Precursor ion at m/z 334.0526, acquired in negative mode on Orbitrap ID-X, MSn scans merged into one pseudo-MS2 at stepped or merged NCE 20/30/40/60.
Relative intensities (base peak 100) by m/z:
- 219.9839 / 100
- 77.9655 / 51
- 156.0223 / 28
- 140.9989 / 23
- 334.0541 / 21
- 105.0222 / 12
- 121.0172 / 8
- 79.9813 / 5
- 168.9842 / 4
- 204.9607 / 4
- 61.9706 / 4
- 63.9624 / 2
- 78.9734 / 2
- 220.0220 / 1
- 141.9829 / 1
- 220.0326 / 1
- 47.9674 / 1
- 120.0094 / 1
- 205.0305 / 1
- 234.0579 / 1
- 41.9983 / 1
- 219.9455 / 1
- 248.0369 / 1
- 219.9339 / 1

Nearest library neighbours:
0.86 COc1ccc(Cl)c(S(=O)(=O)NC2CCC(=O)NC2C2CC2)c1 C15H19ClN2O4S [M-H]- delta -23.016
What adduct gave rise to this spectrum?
[M-H]-
Give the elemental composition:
C13H18ClNO5S
Peak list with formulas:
219.9839 C7H7ClNO3S-, 79.9813 H2NO2S-, 77.9655 NO2S-, 61.9706 NOS-
Resolved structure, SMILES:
COc1ccc(Cl)c(S(=O)(=O)NCC(C(=O)O)C(C)C)c1
Assigned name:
2-[(2-chloro-5-methoxybenzenesulfonamido)methyl]-3-methylbutanoic acid
